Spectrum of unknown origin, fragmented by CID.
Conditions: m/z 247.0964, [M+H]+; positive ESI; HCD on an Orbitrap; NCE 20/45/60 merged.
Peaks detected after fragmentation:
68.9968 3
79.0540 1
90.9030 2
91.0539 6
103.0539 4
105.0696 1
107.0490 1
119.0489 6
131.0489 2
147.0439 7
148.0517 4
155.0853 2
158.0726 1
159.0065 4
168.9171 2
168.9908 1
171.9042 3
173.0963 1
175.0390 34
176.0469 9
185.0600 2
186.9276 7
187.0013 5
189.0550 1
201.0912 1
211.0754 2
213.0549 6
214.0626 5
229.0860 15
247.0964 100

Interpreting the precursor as [M+H]+ gives M = 247.0964 - 1.0073, i.e. 246.0891 Da.
9 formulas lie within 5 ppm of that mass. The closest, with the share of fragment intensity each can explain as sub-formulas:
C14H14O4 -0.3 ppm, 77%
C12H16F2OS +0.5 ppm, 64%
C9H15ClN4O2 +3.1 ppm, 58%
C7H14N6O2S -3.1 ppm, 64%
C8H15N4O3P +3.8 ppm, 68%
The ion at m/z 201.0912 discriminates the candidates: C14H14O4 gives C13H13O2+, while C8H15N4O3P offers no subformula.
Chosen: C14H14O4. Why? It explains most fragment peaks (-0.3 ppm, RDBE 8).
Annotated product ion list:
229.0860 C14H13O3+, loss of water (H2O)
213.0549 C13H9O3+, loss of CH6O
176.0469 C10H8O3+, loss of C4H7O
175.0390 C10H7O3+, loss of C4H8O
147.0439 C9H7O2+, loss of C5H8O2
119.0489 C8H7O+, loss of C6H8O3
91.0539 C7H7+, loss of C7H8O4; benzyl/tropylium
Verdict: Nodakenetin, formula C14H14O4, SMILES CC(C)(O)C1Cc2cc3ccc(=O)oc3cc2O1.
To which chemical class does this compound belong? Coumarins and derivatives / Furanocoumarins
